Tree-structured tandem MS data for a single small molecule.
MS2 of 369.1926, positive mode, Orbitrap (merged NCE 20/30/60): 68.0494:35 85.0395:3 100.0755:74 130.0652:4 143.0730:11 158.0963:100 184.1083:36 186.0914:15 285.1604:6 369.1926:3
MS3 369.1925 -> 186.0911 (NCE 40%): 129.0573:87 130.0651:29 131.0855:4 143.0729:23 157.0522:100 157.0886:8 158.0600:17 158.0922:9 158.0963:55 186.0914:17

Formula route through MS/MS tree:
C20H25N4O3+ -(C8H13N3O2)-> C12H12NO+
{"adduct": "[M+H]+", "formula": "C20H24N4O3", "smiles": "CCc1cccc2c(CC(=O)N3CC(OC)CC3c3nnc(C)o3)c[nH]c12", "name": "2-(7-ethyl-1H-indol-3-yl)-1-[(2R,4S)-4-methoxy-2-(5-methyl-1,3,4-oxadiazol-2-yl)pyrrolidin-1-yl]ethan-1-one"}
